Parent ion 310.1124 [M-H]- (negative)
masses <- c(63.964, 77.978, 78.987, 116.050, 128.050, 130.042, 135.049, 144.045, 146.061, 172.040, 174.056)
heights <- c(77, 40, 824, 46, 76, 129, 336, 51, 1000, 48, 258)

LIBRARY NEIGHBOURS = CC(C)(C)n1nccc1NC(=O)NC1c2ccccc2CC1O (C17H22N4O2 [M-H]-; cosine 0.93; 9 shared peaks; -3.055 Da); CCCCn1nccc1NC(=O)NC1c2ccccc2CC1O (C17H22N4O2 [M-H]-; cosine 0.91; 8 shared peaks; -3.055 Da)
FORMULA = C15H21NO4S
FRAGMENTS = 146.061 C9H8NO-, 135.049 C5H11O2S-, 78.987 CH3O2S-
SMILES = CC(C)(C)S(=O)(=O)CC(=O)NC1c2ccccc2CC1O
INSTRUMENT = Bruker timsTOF Pro 2
COLLISION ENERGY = 40 eV
